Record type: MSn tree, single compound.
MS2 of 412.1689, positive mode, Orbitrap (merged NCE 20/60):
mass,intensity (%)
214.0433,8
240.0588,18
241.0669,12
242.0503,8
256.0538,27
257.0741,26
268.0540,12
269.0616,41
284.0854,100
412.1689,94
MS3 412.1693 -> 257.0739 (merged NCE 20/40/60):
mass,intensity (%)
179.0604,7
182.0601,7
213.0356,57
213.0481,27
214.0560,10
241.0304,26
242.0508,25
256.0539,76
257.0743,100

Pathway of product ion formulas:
C22H26N3O3S+ -(C8H13NO2)-> C14H13N2OS+
ADDUCT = [M+H]+
FORMULA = C22H25N3O3S
SMILES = COc1ccc(-c2csc3ncnc(N4CCOCC5(CCOCC5)C4)c23)cc1
